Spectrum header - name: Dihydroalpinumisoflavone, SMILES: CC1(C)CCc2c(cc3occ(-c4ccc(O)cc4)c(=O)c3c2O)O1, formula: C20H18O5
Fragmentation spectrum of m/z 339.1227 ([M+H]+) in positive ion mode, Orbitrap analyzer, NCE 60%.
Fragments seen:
dominant [over 30%]	283.0600 [C16H11O5+]
intermediate [5 to 30%]	165.0181	183.0287	121.0282
minor [up to 5%]	255.0650 [C15H11O4+]	141.0180
